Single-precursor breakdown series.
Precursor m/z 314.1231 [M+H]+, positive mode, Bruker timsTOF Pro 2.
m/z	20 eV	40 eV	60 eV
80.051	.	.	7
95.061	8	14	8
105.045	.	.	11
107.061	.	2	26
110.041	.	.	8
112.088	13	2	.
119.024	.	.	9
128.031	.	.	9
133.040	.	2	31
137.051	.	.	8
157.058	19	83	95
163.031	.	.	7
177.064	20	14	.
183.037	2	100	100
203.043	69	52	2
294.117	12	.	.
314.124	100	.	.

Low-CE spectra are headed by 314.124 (C13H15F3N5O+); high-CE spectra are headed by 183.037 (C8H5F2N2O+).
FRAGMENTS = 294.117 C13H14F2N5O+, 203.043 C8H6F3N2O+, 183.037 C8H5F2N2O+, 177.064 C7H8F3N2+, 133.040 C7H5N2O+, 112.088 C5H10N3+
FORMULA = C13H14F3N5O
SMILES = c1c(NC(=O)NCCc2cn[nH]c2)cnc(C(F)(F)F)c1C
